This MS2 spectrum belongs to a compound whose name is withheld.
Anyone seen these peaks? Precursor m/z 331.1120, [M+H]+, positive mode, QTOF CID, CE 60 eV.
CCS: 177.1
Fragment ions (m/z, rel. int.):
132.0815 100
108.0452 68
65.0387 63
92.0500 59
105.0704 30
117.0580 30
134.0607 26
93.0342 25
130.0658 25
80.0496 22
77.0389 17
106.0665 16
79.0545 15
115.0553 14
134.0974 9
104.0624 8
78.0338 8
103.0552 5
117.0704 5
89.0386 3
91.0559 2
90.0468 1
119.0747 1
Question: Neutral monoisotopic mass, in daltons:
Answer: 330.1038
Question: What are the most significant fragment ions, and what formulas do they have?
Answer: 132.0815 C9H10N+; 105.0704 C8H9+; 92.0500 C6H6N+
Question: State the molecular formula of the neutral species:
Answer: C17H18N2O3S
Question: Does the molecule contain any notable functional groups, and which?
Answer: amide; aniline nitrogen; sulfonamide; benzene ring
Question: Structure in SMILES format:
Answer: CC(=O)Nc1ccc(S(=O)(=O)N2CCCc3ccccc32)cc1
